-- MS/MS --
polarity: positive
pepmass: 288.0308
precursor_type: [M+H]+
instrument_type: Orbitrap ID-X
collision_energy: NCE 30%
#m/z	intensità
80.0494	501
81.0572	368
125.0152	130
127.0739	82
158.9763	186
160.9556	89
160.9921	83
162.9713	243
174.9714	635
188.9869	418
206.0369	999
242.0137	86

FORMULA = C11H11Cl2N3O2
SMILES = OCc1cn(CCOc2c(Cl)cccc2Cl)nn1
